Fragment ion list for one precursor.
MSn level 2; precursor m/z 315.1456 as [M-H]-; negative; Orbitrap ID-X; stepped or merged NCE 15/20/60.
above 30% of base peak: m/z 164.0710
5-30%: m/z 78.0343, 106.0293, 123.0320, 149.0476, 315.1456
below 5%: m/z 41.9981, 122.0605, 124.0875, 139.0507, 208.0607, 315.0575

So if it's [M-H]-, the molecule itself is 315.1456 + 1.0073 = 316.1529 Da.
The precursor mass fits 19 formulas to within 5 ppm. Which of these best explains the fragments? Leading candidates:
C11H21ClN8O +0.6 ppm, 99%
C10H21N8O2P +1.2 ppm, 99%
C16H20N4O3 -2.1 ppm, 100%
C9H17FN10O2 +2.8 ppm, 99%
C8H22ClFN8O2 -3.0 ppm, 76%
With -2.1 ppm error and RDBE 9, C16H20N4O3 fits the fragments better than the alternatives.
So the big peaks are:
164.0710 C9H10NO2-, loss of C7H9N3O
106.0293 C6H4NO-, loss of C10H15N3O2
78.0343 C5H4N-, loss of C11H15N3O3
The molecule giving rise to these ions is CCc1nn(C)cc1NC(=O)Nc1ccc2c(c1)OC(C)(C)O2 (C16H20N4O3).
